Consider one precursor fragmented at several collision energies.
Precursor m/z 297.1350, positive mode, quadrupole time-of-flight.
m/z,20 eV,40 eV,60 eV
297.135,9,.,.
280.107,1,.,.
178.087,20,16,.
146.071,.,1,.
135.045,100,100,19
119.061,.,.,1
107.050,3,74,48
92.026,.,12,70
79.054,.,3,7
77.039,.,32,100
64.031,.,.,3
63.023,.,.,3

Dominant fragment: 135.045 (C8H7O2+) at low energy, 77.039 (C6H5+) at high energy.
How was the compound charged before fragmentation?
[M+H]+
Proposed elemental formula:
C16H16N4O2
Connectivity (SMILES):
COc1cccc(C(=O)NCCNc2ccc(C#N)nc2)c1
